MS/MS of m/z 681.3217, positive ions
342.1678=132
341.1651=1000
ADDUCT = [2M+H]+
NEUTRAL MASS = 340.1569
FORMULA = C15H24N4O3S
INSTRUMENT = Bruker timsTOF Pro 2
COLLISION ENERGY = 40 eV
CCS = 261.2
